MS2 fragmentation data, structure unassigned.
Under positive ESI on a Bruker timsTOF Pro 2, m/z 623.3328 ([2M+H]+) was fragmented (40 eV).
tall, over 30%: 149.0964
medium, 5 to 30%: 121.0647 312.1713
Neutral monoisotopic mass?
311.1634
Any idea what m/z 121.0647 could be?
C8H9O+
Peaks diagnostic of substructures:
121.0647 = methoxybenzyl
Formula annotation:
C18H21N3O2
Rings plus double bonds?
10
In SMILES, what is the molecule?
CCN(C(=O)c1cc(C#N)c[nH]1)C(C)Cc1ccc(OC)cc1
